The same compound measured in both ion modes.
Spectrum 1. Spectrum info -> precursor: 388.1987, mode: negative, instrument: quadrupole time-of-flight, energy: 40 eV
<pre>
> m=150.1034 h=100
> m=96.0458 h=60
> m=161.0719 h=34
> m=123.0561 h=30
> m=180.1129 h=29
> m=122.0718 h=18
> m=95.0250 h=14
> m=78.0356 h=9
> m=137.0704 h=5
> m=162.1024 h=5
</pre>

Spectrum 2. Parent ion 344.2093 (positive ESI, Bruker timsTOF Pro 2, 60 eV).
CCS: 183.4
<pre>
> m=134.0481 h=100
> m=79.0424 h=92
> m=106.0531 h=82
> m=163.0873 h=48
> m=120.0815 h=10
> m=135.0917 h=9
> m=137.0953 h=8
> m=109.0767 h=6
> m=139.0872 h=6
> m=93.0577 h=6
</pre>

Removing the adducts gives 343.2005 from 388.1987 as [M+HCOO]-, 343.2020 from 344.2093 as [M+H]+.
Formula: C18H25N5O2
Fragments: from the [M+HCOO]- precursor, 180.1129 C9H14N3O-, 161.0719 C9H9N2O-, 150.1034 C8H12N3-, 123.0561 C6H7N2O-, 96.0458 C5H6NO-
Smiles: CCC(NC(=O)N1CCOC(c2cnn(CC)c2)C1)c1ccncc1
